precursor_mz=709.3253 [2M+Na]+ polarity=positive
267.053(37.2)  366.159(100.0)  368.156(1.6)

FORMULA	C14H25N5O3S
PRECURSOR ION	C28H50N10NaO6S2+
INSTRUMENT	Bruker timsTOF Pro 2
COLLISION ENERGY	stepped 20/40/60 eV
CCS	249.0
